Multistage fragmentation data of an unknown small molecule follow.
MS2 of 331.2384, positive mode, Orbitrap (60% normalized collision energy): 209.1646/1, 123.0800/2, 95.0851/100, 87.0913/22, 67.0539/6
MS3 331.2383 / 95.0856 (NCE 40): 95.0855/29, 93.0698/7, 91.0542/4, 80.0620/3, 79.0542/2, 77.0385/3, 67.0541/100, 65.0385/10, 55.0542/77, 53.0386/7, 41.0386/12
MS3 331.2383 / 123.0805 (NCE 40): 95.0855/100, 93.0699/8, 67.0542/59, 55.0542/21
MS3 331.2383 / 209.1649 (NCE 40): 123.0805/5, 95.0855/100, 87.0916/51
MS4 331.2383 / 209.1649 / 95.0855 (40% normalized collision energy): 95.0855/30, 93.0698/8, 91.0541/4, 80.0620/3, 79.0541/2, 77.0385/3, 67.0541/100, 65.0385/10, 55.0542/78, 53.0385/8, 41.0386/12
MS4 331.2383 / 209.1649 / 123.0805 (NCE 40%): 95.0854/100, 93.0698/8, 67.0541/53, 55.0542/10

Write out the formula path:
C20H31N2O2+, minus C13H20N2O2 gives C7H11+
C20H31N2O2+, minus C12H20N2O gives C8H11O+
C20H31N2O2+, minus C8H10O gives C12H21N2O+, minus C5H10N2O gives C7H11+
C20H31N2O2+, minus C8H10O gives C12H21N2O+, minus C4H10N2 gives C8H11O+
ADDUCT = [M+H]+
FORMULA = C20H30N2O2
SMILES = C1CC2CC1CC2C(=O)N1CCN(C(=O)C2CC3CCC2C3)CC1
NAME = piperazine-1,4-diylbis(bicyclo[2.2.1]hept-2-ylmethanone)
